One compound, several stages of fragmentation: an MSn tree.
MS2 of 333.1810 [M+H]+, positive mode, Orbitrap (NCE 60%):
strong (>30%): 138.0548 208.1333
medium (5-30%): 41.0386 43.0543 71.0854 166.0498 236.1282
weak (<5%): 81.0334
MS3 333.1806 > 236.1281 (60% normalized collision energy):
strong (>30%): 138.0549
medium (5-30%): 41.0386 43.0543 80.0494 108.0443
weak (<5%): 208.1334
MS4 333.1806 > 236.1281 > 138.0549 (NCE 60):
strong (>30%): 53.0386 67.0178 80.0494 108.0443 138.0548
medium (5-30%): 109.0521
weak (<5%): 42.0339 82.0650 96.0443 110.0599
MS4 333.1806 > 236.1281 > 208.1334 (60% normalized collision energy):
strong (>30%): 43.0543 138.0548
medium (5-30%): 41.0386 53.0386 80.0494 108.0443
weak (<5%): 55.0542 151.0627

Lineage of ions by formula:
C18H25N2O4+ -(C5H7NO)-> C13H18NO3+ -(C6H10O)-> C7H8NO2+
C18H25N2O4+ -(C5H7NO)-> C13H18NO3+ -(CO)-> C12H18NO2+
Best-fit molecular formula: C18H24N2O4. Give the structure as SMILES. Cc1c(OCC(=O)NCc2ccco2)c(=O)ccn1CCC(C)C.
